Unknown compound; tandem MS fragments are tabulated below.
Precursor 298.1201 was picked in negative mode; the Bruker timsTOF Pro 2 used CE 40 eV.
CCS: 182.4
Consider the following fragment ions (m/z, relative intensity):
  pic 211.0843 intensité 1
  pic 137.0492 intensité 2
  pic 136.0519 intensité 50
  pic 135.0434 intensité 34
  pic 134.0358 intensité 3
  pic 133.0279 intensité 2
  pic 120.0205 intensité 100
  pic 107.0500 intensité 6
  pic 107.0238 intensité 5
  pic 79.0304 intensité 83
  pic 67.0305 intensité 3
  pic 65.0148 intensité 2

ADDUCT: [M-H]-
FORMULA: C16H17N3O3
SMILES: Cc1ccc(C)c(CN(C)C(=O)c2cnc(C(=O)O)cn2)c1
